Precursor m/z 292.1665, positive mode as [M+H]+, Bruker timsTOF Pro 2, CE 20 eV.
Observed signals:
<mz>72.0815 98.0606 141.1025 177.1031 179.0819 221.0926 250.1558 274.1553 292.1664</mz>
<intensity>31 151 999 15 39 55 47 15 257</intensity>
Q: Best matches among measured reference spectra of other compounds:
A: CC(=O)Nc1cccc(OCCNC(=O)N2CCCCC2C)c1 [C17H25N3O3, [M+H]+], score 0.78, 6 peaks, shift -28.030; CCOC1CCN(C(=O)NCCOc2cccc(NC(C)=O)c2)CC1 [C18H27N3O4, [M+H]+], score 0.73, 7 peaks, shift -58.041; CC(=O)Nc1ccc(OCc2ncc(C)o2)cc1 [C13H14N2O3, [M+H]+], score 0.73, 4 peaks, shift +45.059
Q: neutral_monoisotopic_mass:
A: 291.1583
Q: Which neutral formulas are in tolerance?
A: C12H22FN3O4 (-0.7 ppm), C8H21N9OS (+0.8 ppm), C15H21N3O3 (+3.2 ppm), C8H18FN9O2 (+8.5 ppm); 15 CHNOPSFCl formulas within 10 ppm
Q: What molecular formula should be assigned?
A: C15H21N3O3
Q: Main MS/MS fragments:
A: 250.1558 C13H20N3O2+; 221.0926 C11H13N2O3+; 179.0819 C9H11N2O2+; 141.1025 C7H13N2O+; 98.0606 C5H8NO+; 72.0815 C4H10N+
Q: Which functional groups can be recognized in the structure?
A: amide; urea; benzene ring; pyrrolidine
Q: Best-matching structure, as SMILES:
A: CC(=O)Nc1cccc(OCCNC(=O)N2CCCC2)c1
